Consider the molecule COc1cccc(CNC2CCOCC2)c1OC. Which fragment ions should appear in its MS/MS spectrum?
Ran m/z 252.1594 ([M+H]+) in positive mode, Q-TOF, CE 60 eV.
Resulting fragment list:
strong (>30%): 91.055 [C7H7+] 135.045 [C8H7O2+]
medium (5-30%): 77.040 [C6H5+] 78.047 [C6H6+] 105.034 [C7H5O+] 136.052 [C8H8O2+]
weak (<5%): 79.055 [C6H7+]
CCS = 158.9
